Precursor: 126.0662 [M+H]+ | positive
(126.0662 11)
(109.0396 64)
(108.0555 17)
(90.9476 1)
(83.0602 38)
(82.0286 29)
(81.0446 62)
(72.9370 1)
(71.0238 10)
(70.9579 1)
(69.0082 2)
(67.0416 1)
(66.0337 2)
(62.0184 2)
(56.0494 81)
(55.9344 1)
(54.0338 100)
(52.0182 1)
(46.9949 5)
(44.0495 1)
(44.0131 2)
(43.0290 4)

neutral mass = 125.0589
formula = C5H7N3O
neutral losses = H3N (ammonia) to 109.0396
np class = Alkaloids > Pseudoalkaloids > pteridine alkaloids
name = 5-Methylcytosine
smiles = Cc1cnc(=O)[nH]c1N
reported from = Luffa aegyptiaca, Luffa acutangula and 3 more
instrument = Orbitrap ID-X
collision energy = NCE 60%
